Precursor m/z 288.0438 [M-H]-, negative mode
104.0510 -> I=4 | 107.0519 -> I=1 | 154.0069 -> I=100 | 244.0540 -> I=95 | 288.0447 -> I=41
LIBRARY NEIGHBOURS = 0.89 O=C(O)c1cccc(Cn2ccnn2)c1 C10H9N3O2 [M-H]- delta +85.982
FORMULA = C15H12ClNO3
PRECURSOR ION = C15H11ClNO3-
NEUTRAL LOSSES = CO2 (carbon dioxide) to 244.0540
RDBE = 10
SMILES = C(=O)(O)c1cccc(CNC(=O)c2cccc(Cl)c2)c1
INSTRUMENT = Bruker timsTOF Pro 2
COLLISION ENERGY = 20/40 eV combined
CCS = 177.0
